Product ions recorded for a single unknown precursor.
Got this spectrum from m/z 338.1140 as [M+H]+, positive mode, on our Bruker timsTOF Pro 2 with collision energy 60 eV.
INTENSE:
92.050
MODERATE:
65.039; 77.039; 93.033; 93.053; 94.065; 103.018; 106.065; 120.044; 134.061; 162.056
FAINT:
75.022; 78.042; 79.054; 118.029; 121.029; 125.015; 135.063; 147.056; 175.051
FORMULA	C18H15N3O4
SMILES	c1(NC(C)=O)cccc(C(=O)Nc2ccc3c(c2)C(=O)N(C)C3=O)c1
